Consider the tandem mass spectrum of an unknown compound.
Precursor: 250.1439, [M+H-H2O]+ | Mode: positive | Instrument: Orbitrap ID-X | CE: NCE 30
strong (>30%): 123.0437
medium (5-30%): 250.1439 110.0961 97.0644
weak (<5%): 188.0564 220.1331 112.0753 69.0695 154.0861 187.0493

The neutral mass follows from [M+H-H2O]+ as 250.1439 + 17.0033 = 267.1472 Da.
A 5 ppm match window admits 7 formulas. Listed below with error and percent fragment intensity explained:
C14H21NO4 +0.5 ppm, 97%
C7H21N7O2S -2.1 ppm, 97%
C9H22ClN5O2 +3.7 ppm, 95%
C11H22FNO5 -3.8 ppm, 18%
C8H22N5O3P +4.3 ppm, 18%
Result: C14H21NO4 (+0.5 ppm, RDBE 5). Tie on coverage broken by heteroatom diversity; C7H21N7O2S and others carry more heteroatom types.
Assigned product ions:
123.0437 C7H7O2+, loss of C7H13NO
110.0961 C7H12N+, loss of C7H8O3
97.0644 C6H9O+, loss of C8H11NO2
Product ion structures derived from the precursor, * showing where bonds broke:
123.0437 *C(=O)c1ccoc1CC
97.0644 *c1ccoc1CC
Identification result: 2-ethyl-N-[(4-hydroxyoxan-4-yl)methyl]-N-methylfuran-3-carboxamide (C14H21NO4) with SMILES CCc1occc1C(=O)N(C)CC1(O)CCOCC1.
